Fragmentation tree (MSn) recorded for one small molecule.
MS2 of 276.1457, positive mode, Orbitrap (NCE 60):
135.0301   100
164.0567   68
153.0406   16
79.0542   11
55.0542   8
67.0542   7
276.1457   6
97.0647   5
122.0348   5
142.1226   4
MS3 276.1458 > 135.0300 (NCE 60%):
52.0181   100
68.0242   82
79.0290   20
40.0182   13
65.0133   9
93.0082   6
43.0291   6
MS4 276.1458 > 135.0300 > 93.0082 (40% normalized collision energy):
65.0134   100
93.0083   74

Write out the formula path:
C13H18N5O2+ -(C8H15NO)-> C5H3N4O+ -(CH2N2)-> C4HN2O+
Q: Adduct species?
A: [M+H]+
Q: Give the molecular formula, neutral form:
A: C13H17N5O2
Q: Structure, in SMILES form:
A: O=c1[nH]c(N2CCC3(CCCOC3)C2)nc2[nH]ncc12
